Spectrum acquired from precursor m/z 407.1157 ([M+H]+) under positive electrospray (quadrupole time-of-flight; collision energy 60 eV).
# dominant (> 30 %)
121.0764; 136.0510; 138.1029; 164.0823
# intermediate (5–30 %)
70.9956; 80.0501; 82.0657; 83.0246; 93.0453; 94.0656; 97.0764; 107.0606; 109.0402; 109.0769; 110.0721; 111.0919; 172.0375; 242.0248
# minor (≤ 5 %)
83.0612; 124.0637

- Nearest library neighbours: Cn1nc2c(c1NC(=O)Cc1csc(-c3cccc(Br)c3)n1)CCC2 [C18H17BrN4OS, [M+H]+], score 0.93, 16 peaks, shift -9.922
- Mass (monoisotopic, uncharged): 406.1075
- Which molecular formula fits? C19H17F3N4OS
- Elucidated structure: Cn1nc2c(c1NC(=O)Cc1csc(-c3ccc(C(F)(F)F)cc3)n1)CCC2
- Chemical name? N-{2-methyl-2H,4H,5H,6H-cyclopenta[c]pyrazol-3-yl}-2-{2-[4-(trifluoromethyl)phenyl]-1,3-thiazol-4-yl}acetamide
